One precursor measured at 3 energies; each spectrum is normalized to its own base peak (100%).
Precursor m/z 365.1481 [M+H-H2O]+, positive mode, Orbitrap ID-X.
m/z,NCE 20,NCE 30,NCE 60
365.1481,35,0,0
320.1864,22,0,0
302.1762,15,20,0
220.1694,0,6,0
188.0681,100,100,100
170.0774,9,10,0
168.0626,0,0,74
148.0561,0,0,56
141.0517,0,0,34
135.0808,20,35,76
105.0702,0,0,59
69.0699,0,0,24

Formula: C19H21F3N2O3
Smiles: COc1ccc(CCNC(=O)NCC(O)c2ccc(C(F)(F)F)cc2)cc1
